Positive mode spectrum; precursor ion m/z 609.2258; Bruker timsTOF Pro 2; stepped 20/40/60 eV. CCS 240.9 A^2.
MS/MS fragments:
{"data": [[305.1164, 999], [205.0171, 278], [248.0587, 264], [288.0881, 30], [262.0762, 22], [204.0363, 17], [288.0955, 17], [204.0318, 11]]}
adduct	[2M+H]+
formula	C15H17ClN4O
name	1-[1-(3-chlorophenyl)-1H-pyrazole-3-carbonyl]-3-methylpiperazine
smiles	c1cc(C(=O)N2CCNC(C)C2)nn1-c1cccc(Cl)c1
